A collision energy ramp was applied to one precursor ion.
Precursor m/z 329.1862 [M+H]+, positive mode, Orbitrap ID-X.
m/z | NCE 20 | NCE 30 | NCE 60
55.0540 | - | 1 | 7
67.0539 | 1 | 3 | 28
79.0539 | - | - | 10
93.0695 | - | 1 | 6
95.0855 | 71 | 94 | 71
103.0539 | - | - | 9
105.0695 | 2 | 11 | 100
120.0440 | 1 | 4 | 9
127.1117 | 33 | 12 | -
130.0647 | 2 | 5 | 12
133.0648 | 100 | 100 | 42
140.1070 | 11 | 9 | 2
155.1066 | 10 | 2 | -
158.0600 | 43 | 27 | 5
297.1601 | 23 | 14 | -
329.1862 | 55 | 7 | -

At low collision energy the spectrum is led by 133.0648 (C9H9O+); at high energy, 105.0695 (C8H9+) takes over.
FRAGMENTS	297.1601 C18H21N2O2+; 158.0600 C10H8NO+; 133.0648 C9H9O+; 127.1117 C8H15O+; 105.0695 C8H9+; 95.0855 C7H11+; 79.0539 C6H7+; 67.0539 C5H7+
FORMULA	C19H24N2O3
SMILES	COCCC1(c2nc(C3CCOc4ccccc43)no2)CCCC1
